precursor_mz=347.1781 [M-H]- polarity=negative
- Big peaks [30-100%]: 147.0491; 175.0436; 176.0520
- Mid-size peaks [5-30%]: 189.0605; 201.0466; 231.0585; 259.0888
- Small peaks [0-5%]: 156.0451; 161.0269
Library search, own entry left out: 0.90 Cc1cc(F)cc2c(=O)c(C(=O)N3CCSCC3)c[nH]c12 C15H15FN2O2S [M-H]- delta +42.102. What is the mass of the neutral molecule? 348.1849. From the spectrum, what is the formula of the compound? C19H25FN2O3. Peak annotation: 176.0520 C10H7FNO-, 175.0436 C10H6FNO-, 147.0491 C9H6FN-. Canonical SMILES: Cc1cc(F)cc2c(=O)c(C(=O)NCC(CCO)CC(C)C)c[nH]c12. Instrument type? Bruker timsTOF Pro 2. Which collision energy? 60 eV. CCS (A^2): 187.5.
